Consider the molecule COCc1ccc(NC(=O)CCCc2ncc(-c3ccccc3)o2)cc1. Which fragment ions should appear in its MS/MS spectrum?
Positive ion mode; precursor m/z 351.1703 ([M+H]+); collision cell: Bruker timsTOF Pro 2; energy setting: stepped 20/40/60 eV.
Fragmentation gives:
214.0868; 100 (C13H12NO2+) / 105.0338; 34 (C7H5O+) / 186.0921; 24 (C12H12NO+) / 129.0702; 10 / 77.0384; 9 (C6H5+) / 351.1704; 9 (C21H23N2O3+) / 158.0970; 5 (C11H12N+) / 103.0544; 5 (C8H7+) / 143.0735; 4 (C10H9N+) / 130.0677; 4 / 91.0541; 3 (C7H7+) / 115.0543; 3
CCS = 196.9
